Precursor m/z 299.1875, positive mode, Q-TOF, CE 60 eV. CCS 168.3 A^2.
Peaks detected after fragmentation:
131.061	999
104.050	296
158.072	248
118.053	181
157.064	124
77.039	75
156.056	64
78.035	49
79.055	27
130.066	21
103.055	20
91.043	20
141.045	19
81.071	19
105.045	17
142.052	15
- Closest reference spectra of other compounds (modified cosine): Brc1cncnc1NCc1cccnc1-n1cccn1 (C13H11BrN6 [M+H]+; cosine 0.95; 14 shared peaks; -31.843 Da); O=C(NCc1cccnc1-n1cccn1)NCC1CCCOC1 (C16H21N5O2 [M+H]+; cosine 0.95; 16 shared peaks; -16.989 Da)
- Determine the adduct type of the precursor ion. [M+H]+
- neutral_monoisotopic_mass: 298.1794
- Candidate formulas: C17H22N4O (+2.9 ppm), C11H24F2N4O3 (-4.8 ppm), C10H19FN10 (+8.1 ppm); 16 CHNOPSFCl formulas within 10 ppm
- Suggest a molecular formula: C17H22N4O
- What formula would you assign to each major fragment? 158.072 C9H8N3+; 156.056 C9H6N3+; 131.061 C8H7N2+; 118.053 C7H6N2+; 104.050 C7H6N+; 78.035 C5H4N+; 77.039 C6H5+
- Calculate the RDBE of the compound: 9
- Translate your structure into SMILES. c1cnc(-n2cccn2)c(CNC2CCOC23CCCC3)c1
- Common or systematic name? N-{[2-(1H-pyrazol-1-yl)pyridin-3-yl]methyl}-1-oxaspiro[4.4]nonan-4-amine
